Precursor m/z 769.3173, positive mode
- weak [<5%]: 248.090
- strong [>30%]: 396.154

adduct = [2M+Na]+
formula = C19H23N3O5
instrument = Bruker timsTOF Pro 2
collision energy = 40 eV
ccs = 258.2
